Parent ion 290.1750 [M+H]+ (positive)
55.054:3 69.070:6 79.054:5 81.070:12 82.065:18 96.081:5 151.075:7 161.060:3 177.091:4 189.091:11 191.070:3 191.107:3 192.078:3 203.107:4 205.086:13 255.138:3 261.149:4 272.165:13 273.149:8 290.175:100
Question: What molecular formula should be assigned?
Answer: C17H23NO3
Question: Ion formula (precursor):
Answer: C17H24NO3+
Question: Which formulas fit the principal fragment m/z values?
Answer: 273.149 C17H21O3+, 272.165 C17H22NO2+, 205.086 C12H13O3+, 189.091 C12H13O2+, 151.075 C9H11O2+, 82.065 C5H8N+, 81.070 C6H9+, 69.070 C5H9+
Question: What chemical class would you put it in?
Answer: Indanones
Question: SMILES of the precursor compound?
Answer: COc1cc2c(cc1OC)C(=O)C(CC1CCNCC1)C2
Question: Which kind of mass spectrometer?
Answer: Orbitrap ID-X, MSn scans merged into one pseudo-MS2
Question: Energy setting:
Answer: stepped or merged NCE 20/40/45/60
